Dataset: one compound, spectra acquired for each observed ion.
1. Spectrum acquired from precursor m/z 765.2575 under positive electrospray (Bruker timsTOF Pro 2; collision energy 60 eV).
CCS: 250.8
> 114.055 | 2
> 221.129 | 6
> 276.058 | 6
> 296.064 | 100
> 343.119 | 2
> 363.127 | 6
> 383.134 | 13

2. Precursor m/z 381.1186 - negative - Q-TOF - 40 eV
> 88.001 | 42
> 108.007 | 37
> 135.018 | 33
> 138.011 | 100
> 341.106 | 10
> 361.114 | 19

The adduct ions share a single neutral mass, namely 382.1251 from 765.2575 as [2M+H]+; 382.1259 from 381.1186 as [M-H]-.
Identify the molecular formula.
C17H17F3N4O3
Exercise: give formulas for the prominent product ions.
from the [M-H]- precursor, 361.114 C17H15F2N4O3-, 341.106 C17H14FN4O3-, 138.011 C5HFN3O-, 135.018 C4H2F3N2-
What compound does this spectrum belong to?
N-[4-methyl-3-(morpholine-4-carbonyl)phenyl]-4-(trifluoromethyl)-1H-pyrazole-5-carboxamide
SMILES:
Cc1ccc(NC(=O)c2[nH]ncc2C(F)(F)F)cc1C(=O)N1CCOCC1
